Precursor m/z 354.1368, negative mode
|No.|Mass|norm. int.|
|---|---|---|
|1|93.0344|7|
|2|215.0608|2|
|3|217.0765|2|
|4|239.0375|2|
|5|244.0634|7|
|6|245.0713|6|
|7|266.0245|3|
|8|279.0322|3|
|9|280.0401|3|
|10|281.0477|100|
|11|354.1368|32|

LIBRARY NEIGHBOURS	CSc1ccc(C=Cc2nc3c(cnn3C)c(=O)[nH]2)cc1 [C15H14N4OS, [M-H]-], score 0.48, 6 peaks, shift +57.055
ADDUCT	[M-H]-
CANDIDATE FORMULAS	C12H26ClN5O3S (-1.2 ppm), C20H22ClN3O (-3.0 ppm), C13H21F4N5S (-3.7 ppm); 29 CHNOPSFCl formulas within 5 ppm
FORMULA	C20H22ClN3O
NEUTRAL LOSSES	C4H11N (diethylamine) to 281.0477
CLASS	Quinolines and derivatives / Aminoquinolines and derivatives
GROUPS	phenol; tertiary amine; aniline nitrogen; benzene ring; pyridine; aryl chloride
SMILES	CCN(CC)Cc1cc(Nc2ccnc3cc(Cl)ccc23)ccc1O
NAME	amodiaquine
INSTRUMENT	Orbitrap ID-X, MSn scans merged into one pseudo-MS2
COLLISION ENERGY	NCE 20/30/40/60 merged
